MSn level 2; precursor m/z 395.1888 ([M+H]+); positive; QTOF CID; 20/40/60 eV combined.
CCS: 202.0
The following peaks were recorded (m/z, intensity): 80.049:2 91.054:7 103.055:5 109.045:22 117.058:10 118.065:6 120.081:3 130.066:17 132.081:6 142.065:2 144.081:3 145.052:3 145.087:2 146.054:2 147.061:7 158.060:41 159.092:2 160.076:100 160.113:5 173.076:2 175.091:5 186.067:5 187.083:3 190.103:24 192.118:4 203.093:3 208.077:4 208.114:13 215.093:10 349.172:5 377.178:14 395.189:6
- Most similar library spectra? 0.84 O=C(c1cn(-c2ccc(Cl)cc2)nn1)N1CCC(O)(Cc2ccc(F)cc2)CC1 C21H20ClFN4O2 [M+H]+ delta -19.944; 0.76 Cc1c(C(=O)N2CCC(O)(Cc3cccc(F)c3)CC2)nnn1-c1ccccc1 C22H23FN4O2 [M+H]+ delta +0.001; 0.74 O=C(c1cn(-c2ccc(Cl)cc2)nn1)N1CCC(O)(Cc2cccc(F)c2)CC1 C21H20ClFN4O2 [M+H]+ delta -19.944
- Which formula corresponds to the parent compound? C22H23FN4O2
- Assigned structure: Cc1ccc(-n2cc(C(=O)N3CCC(O)(Cc4ccc(F)cc4)CC3)nn2)cc1
